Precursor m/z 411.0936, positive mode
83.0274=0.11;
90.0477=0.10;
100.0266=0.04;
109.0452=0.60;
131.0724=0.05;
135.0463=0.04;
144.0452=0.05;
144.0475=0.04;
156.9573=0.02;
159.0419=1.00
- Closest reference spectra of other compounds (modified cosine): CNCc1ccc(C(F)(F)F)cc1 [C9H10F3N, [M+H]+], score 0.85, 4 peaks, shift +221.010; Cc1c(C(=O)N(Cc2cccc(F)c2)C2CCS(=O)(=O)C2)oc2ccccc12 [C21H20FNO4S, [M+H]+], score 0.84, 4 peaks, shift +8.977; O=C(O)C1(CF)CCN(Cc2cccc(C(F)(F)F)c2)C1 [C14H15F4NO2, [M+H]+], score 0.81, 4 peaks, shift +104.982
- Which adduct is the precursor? [M+Na]+
- Neutral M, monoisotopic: 388.1035
- Neutral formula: C20H15F3N2O3
- Which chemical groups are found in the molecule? ester, benzene ring, trifluoromethyl
- Compound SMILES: Cc1cc(=O)c(C(=O)OCc2ccccc2C(F)(F)F)nn1-c1ccccc1
- MS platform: Bruker timsTOF Pro 2
- Collision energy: 60 eV
- CCS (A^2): 195.3
